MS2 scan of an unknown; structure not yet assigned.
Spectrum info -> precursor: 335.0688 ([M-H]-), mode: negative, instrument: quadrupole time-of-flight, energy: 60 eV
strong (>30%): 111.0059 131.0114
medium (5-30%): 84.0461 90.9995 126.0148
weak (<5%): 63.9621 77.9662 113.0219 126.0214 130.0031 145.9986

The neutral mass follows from [M-H]- as 335.0688 + 1.0073 = 336.0761 Da.
With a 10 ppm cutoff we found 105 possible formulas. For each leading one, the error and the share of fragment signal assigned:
C11H9F5N6O +0.8 ppm, 97%
C13H13ClF4N4 -1.2 ppm, 99%
C13H15F3N2O3S +1.6 ppm, 100%
C12H14F2N2O7 -2.5 ppm, 97%
C9H14F2N8S2 +2.9 ppm, 97%
Flag: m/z 63.9621 has no C13H13ClF4N4-derived formula; C13H15F3N2O3S gives O2S-.
The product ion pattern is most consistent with C13H15F3N2O3S (mass error +1.6 ppm, RDBE 6).
Going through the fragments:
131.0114 C6H2F3-, loss of C7H12N2O3S
90.9995 C6F-, loss of C7H14F2N2O3S
84.0461 C4H6NO-, loss of C9H8F3NO2S
Matched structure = 2,4,5-trifluoro-N-[1-(2-oxopyrrolidin-1-yl)propan-2-yl]benzene-1-sulfonamide, C13H15F3N2O3S, CC(CN1CCCC1=O)NS(=O)(=O)c1cc(F)c(F)cc1F
